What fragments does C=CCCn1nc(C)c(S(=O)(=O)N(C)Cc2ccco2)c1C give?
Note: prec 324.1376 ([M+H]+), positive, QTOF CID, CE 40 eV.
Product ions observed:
{"ms2": [[244.112,412,"C10H18N3O2S+"],[242.097,84,"C10H16N3O2S+"],[215.086,33,"C9H15N2O2S+"],[213.070,93,"C9H13N2O2S+"],[202.065,145],[190.065,81],[171.022,87,"C6H7N2O2S+"],[165.103,89],[159.023,675],[150.115,1000,"C9H14N2+"],[149.108,118,"C9H13N2+"],[141.012,38,"C5H5N2OS+"],[135.092,285,"C8H11N2+"],[123.056,47],[122.084,43,"C7H10N2+"],[110.061,80,"C6H8NO+"],[109.076,157,"C6H9N2+"],[96.069,61,"C5H8N2+"],[95.061,45,"C5H7N2+"],[81.034,380,"C5H5O+"]]}
